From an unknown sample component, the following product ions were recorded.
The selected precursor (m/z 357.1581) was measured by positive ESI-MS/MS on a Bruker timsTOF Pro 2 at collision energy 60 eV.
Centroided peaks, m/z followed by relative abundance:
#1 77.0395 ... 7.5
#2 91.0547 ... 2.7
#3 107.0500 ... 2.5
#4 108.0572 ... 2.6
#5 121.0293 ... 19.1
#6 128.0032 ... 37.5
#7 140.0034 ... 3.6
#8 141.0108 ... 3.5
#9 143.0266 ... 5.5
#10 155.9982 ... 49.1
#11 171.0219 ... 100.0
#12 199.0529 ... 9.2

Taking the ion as [M+H]+, the neutral mass is 357.1581 - 1.0073 = 356.1508 Da.
Of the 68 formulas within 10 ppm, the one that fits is C17H25ClN2O4 (+1.5 ppm, RDBE 6).
Fragment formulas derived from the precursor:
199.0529 C10H12ClO2+, loss of C7H14N2O2
155.9982 C7H5ClO2+, loss of C10H21N2O2
143.0266 C7H8ClO+, loss of C10H18N2O3
141.0108 C7H6ClO+, loss of C10H20N2O3
140.0034 C7H5ClO+, loss of C10H21N2O3
128.0032 C6H5ClO+, loss of C11H21N2O3
121.0293 C7H5O2+, loss of C10H21ClN2O2
77.0395 C6H5+, loss of C11H21ClN2O4; phenyl
Fragment-to-structure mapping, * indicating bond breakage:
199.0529 *Cc1cc(Cl)c(OC)c(OCC)c1
155.9982 *Oc1cc(*)cc(Cl)c1OC
143.0266 *c1cc(*)c(OC)c(Cl)c1
141.0108 *c1cc(*)c(OC)c(Cl)c1
Identity: 1-[(3-chloro-5-ethoxy-4-methoxyphenyl)methyl]-2-(methoxymethyl)pyrrolidine-2-carboxamide, C17H25ClN2O4, structure CCOc1cc(CN2CCCC2(COC)C(N)=O)cc(Cl)c1OC.
